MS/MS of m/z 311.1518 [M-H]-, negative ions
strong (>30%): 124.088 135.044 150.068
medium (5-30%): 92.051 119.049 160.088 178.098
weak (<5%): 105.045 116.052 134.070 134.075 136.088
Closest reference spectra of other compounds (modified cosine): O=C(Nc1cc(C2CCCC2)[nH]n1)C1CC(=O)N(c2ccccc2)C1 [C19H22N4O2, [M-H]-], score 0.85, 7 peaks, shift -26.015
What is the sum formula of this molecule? C17H20N4O2
Substructures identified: amide; lactam; benzene ring; pyrazole
Translate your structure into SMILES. CCc1[nH]nc(NC(=O)C2CC(=O)N(c3ccccc3)C2)c1C
Instrument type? Bruker timsTOF Pro 2
Energy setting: 60 eV
CCS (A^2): 182.6
